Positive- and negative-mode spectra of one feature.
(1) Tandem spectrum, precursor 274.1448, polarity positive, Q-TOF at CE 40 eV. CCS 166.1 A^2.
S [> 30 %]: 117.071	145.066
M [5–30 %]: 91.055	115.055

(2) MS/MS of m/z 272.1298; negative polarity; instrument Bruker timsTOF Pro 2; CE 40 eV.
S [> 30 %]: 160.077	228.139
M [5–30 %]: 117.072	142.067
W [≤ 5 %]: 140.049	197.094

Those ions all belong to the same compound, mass 273.1375 from 274.1448 as [M+H]+; 273.1371 from 272.1298 as [M-H]-.
Q: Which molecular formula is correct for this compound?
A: C16H19NO3
Q: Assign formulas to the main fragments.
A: from the [M-H]- precursor, 228.139 C15H18NO-; 160.077 C10H10NO-; 142.067 C10H8N-; 117.072 C9H9-
Q: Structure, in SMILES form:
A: CC1(C(=O)O)CCN(C(=O)c2ccc3c(c2)CCC3)C1
Q: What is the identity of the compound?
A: 1-(2,3-dihydro-1H-indene-5-carbonyl)-3-methylpyrrolidine-3-carboxylic acid
